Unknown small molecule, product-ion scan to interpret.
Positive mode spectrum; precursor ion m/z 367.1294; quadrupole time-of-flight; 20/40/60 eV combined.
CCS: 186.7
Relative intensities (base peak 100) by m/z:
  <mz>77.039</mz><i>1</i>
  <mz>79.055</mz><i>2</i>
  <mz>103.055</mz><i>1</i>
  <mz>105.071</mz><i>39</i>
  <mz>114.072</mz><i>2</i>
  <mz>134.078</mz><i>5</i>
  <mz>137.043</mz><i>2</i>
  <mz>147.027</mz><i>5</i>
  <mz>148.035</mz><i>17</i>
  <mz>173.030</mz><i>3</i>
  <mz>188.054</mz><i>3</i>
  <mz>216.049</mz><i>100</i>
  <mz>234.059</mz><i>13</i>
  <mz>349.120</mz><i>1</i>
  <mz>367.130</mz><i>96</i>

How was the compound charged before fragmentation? [M+H]+. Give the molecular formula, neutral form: C18H20F2N2O2S. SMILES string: Cc1ccc(Cc2nc(C(=O)N3CCC(O)(C(F)F)CC3)cs2)cc1.
